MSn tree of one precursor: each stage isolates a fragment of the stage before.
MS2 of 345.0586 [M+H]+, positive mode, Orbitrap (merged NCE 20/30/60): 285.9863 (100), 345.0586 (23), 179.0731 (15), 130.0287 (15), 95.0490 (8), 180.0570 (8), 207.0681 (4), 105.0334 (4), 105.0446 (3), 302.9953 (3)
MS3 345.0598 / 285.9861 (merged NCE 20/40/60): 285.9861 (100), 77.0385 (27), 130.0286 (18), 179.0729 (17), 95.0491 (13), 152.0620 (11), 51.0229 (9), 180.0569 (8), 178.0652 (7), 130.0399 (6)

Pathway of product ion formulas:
C17H18BrN2O+, minus C3H9N gives C14H9BrNO+
1. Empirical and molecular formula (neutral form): C17H17BrN2O
2. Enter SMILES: CCCN1C(=O)c2ccccc2NC1c1ccc(Br)cc1
